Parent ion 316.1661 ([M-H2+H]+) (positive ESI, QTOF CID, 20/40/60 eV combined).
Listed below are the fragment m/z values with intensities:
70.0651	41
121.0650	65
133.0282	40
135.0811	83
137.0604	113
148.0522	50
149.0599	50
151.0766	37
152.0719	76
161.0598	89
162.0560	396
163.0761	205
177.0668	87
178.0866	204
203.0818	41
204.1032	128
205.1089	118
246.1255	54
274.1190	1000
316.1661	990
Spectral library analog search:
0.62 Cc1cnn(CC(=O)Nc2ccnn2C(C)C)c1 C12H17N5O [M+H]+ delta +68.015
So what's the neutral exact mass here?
317.1739
Neutral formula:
C17H23N3O3
Any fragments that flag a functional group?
121.0650 = methoxybenzyl
IHD?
8
Tentative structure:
COc1ccc2c(c1)OCCN(C(C)c1nc(C(C)C)no1)C2
